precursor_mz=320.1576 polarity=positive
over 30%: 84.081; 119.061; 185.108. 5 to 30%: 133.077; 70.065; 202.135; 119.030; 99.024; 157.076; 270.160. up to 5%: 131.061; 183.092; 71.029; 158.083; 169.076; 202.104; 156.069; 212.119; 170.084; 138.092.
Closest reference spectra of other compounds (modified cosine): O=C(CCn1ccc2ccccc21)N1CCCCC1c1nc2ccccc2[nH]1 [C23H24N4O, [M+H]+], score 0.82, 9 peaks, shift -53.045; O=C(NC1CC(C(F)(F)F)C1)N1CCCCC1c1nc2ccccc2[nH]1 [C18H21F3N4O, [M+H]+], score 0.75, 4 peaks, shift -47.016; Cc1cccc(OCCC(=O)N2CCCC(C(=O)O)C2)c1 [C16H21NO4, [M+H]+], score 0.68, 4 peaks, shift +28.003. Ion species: [M+H]+. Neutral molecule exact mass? 319.1496. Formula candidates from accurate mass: C17H19F2N3O (+2.2 ppm), C16H24ClF2NO (-3.5 ppm), C9H18FN9O3 (-4.2 ppm); 30 CHNOPSFCl formulas within 10 ppm. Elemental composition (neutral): C17H19F2N3O. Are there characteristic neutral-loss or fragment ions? 84.081 = tetrahydropyridinium (piperidine type). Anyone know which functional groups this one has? amide; benzene ring; piperidine; imidazole. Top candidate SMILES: C(=O)(C1C(C)C1(F)F)N1CCCCC1c1nc2ccccc2[nH]1. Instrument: Bruker timsTOF Pro 2. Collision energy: 40 eV. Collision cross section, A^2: 172.9.
